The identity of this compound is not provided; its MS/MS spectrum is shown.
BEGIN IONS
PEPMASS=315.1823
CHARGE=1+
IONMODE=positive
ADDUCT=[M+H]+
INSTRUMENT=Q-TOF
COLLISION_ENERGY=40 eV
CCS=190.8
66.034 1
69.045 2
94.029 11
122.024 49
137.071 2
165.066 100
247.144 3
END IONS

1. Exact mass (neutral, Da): 314.1743
2. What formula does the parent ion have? C17H23N4O2+
3. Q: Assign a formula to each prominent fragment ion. 165.066 C8H9N2O2+; 122.024 C6H4NO2+; 94.029 C5H4NO+
4. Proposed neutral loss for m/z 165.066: C9H14N2
5. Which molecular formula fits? C17H22N4O2
6. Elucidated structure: O=C(NCCn1ccnc1)c1ccnc(OC2CCCCC2)c1
